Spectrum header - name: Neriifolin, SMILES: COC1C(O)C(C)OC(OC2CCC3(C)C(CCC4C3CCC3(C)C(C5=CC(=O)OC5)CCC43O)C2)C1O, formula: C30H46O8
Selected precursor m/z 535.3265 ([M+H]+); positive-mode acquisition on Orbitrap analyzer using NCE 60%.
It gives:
INTENSE: 85.0282 | MODERATE: 57.0334 59.0490 71.0489
